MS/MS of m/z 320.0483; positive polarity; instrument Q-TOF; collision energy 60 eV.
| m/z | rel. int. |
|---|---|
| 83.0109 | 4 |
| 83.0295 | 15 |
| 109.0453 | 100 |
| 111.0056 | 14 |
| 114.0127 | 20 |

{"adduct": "[M+H]+", "formula": "C12H9F4N3OS", "diagnostic_ions": "109.0453 = fluorobenzyl", "groups": "amide, benzene ring, trifluoromethyl, aryl fluoride", "smiles": "O=C(CC(F)(F)F)Nc1nnc(Cc2ccc(F)cc2)s1"}
